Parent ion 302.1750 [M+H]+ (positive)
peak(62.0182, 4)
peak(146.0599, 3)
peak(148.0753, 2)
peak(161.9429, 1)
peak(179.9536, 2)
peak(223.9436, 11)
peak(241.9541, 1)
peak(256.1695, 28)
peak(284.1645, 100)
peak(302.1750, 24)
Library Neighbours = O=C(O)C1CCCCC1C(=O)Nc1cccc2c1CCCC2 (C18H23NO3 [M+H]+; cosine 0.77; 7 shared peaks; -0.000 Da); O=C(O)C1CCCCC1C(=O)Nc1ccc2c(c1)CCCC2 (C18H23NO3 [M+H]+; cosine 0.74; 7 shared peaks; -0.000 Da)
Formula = C18H23NO3
Precursor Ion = C18H24NO3+
Class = Indoles and derivatives
Smiles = CC1(C(=O)O)CCC(C(=O)N2CCc3ccccc32)C1(C)C
Name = 3-(2,3-dihydro-1H-indol-1-ylcarbonyl)-1,2,2-trimethylcyclopentanecarboxylic acid
Instrument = Orbitrap ID-X
Collision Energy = NCE 20
